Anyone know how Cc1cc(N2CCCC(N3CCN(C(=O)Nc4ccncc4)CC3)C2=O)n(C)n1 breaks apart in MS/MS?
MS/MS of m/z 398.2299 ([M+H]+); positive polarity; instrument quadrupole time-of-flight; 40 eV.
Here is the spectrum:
164.1188 100
121.0402 25
278.1985 18
139.1237 8
Ion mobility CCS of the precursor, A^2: 188.8
